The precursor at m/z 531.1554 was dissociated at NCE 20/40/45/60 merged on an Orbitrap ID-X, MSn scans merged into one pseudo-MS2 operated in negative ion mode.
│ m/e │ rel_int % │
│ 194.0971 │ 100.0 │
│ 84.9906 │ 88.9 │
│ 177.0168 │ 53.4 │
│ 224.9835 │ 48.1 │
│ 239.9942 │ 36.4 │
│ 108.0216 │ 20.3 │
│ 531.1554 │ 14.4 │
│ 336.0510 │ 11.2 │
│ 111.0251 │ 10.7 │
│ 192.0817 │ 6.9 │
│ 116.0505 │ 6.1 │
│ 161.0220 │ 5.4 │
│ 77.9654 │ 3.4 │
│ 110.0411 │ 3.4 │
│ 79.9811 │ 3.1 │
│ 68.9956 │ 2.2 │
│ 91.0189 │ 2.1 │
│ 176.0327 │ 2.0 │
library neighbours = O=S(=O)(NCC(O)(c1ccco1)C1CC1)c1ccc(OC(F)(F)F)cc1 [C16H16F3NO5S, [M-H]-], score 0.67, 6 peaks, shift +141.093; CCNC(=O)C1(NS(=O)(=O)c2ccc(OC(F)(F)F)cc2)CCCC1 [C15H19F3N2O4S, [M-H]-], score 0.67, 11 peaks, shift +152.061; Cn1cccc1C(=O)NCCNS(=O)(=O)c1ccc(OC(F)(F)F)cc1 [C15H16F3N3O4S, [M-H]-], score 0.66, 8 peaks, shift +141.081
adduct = [M-H]-
neutral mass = 532.1644
candidate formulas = C20H30ClF4N4O4P (-0.5 ppm), C27H31Cl2FN4S (-0.7 ppm), C16H28Cl2F2N10O4 (-2.5 ppm), C27H27F3N2O4S (-3.2 ppm); 281 CHNOPSFCl formulas within 5 ppm
formula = C27H27F3N2O4S
precursor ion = C27H26F3N2O4S-
fragments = 224.9835 C7H4F3O3S-, 194.0971 C14H12N-, 84.9906 CF3O-
smiles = O=S(=O)(NC1CCCC(N2c3ccccc3CCc3ccccc32)C1O)c1ccc(OC(F)(F)F)cc1
name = SMAP-2
